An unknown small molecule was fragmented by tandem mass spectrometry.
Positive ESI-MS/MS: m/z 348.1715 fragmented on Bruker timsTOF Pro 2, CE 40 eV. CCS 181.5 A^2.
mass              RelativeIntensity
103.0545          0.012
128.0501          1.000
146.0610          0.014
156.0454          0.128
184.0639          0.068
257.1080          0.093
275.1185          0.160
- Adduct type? [M+H]+
- Neutral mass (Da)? 347.1634
- Which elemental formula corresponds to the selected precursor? C21H22N3O2+
- Which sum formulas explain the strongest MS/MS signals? 275.1185 C18H15N2O+, 156.0454 C10H6NO+, 128.0501 C9H6N+
- Give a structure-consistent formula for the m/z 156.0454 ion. C10H6NO+
- Which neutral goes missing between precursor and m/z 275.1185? C3H7NO
- Elemental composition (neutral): C21H21N3O2
- RDB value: 13
- Functional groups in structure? amide; benzene ring; pyridine
- What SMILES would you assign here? CN(C)C(=O)C(Cc1ccccc1)NC(=O)c1nccc2ccccc12
